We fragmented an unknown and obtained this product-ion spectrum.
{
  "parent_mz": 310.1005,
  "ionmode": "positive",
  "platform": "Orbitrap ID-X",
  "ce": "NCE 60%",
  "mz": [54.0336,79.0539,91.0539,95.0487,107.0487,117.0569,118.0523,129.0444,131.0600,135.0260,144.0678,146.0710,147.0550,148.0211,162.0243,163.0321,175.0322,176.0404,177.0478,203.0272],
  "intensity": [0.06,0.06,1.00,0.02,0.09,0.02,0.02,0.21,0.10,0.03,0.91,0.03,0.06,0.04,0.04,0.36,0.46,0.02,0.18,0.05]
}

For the [M+H]+ case the neutral comes to 310.1005 - 1.0073 = 309.0932 Da.
Of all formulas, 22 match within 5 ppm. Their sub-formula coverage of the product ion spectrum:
C17H15N3OS -1.2 ppm, 99%
C10H12FN9S +3.8 ppm, 94%
C14H16FN3O2S -4.9 ppm, 99%
Equal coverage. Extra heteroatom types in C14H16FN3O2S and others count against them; C17H15N3OS stands (-1.2 ppm, RDBE 12).
Main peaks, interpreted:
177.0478 C9H9N2S+, loss of C8H7NO
175.0322 C9H7N2S+, loss of C8H9NO
163.0321 C8H7N2S+, loss of C9H9NO
129.0444 C8H5N2+, loss of C9H11NOS
91.0539 C7H7+, loss of C10H9N3OS; benzyl/tropylium
Fragment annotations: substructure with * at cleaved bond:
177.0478 *CSc1ncnc2ccccc12
175.0322 *CSc1ncnc2ccccc12
163.0321 *Sc1ncnc2ccccc12
129.0444 *c1ncnc2ccccc12
With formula C17H15N3OS, the structure that explains the spectrum is O=C(CSc1ncnc2ccccc12)NCc1ccccc1.
Be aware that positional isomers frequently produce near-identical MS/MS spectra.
